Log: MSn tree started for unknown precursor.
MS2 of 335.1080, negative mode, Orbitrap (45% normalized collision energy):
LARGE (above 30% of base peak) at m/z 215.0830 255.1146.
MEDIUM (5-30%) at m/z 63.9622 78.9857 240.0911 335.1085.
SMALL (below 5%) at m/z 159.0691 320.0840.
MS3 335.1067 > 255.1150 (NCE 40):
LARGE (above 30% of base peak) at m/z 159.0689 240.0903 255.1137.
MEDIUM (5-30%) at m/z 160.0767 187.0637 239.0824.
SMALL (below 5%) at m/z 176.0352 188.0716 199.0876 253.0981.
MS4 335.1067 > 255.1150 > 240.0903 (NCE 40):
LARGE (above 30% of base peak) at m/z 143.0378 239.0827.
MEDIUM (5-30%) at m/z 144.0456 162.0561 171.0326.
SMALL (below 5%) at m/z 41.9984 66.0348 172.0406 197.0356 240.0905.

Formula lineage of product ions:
C16H19N2O4S- -(CH4O2S)-> C15H15N2O2- -(CH3)-> C14H12N2O2-
Adduct: [M-H]-
Formula: C16H20N2O4S
Smiles: c1c(C(=O)N2CCC(S(C)(=O)=O)C2)ccc2c1C(C)(C)C(=O)N2
